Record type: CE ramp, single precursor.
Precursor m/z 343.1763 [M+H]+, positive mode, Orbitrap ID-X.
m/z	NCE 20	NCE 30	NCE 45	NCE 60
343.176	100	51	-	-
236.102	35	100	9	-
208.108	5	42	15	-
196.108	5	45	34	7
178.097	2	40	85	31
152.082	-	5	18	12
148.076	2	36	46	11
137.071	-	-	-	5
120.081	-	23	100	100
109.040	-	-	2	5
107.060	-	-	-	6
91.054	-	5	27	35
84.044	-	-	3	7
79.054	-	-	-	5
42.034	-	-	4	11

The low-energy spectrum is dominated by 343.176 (C18H23N4O3+), the high-energy spectrum by 120.081 (C8H10N+).
Fragments	236.102 C11H14N3O3+; 208.108 C10H14N3O2+; 196.108 C9H14N3O2+; 178.097 C9H12N3O+; 152.082 C7H10N3O+; 148.076 C9H10NO+; 120.081 C8H10N+; 91.054 C7H7+
Formula	C18H22N4O3
Class	Anilides
Smiles	c1cccc(N(C)C(=O)Cn2c(N3CCOCC3)nc(C)cc2=O)c1
Name	N-METHYL-2-[4-METHYL-2-(MORPHOLIN-4-YL)-6-OXO-1,6-DIHYDROPYRIMIDIN-1-YL]-N-PHENYLACETAMIDE
